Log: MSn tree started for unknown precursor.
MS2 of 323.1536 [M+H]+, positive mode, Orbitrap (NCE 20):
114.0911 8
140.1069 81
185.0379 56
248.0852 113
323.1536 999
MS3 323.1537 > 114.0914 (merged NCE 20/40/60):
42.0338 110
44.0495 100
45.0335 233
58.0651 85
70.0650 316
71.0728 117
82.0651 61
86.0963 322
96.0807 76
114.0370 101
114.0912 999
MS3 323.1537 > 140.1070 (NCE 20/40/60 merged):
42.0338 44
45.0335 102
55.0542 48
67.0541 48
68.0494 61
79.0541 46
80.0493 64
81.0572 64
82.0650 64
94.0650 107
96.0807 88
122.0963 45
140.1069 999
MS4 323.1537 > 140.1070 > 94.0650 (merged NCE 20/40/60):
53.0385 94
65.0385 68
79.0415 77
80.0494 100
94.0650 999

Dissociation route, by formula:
C15H23N4O2S+ -(C9H11N3OS)-> C6H12NO+
C15H23N4O2S+ -(C7H9N3OS)-> C8H14NO+ -(C2H6O)-> C6H8N+
Composition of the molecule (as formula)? C15H22N4O2S. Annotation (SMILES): CN1CCOC2CCN(C(=O)c3csc(NC4CC4)n3)CC21.
